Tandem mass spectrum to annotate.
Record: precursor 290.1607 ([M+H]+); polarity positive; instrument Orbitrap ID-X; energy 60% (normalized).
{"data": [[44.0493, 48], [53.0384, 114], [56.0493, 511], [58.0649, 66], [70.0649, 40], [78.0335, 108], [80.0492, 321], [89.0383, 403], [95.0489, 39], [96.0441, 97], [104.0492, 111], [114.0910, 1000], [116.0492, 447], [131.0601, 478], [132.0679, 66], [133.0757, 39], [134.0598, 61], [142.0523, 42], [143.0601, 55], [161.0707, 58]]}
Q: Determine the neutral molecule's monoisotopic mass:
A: 289.1539
Q: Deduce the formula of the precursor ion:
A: C14H20N5O2+
Q: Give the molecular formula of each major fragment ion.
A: 114.0910 C6H12NO+, 80.0492 C5H6N+, 78.0335 C5H4N+, 56.0493 C3H6N+, 53.0384 C4H5+
Q: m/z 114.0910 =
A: C6H12NO+
Q: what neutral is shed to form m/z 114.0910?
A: C8H8N4O
Q: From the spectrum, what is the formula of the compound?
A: C14H19N5O2
Q: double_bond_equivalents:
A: 8
Q: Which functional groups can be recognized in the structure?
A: alcohol; tertiary amine; pyridine; morpholine
Q: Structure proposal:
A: O1CCN(Cc2cn(-c3ccnc(CO)c3)nn2)C(C)C1
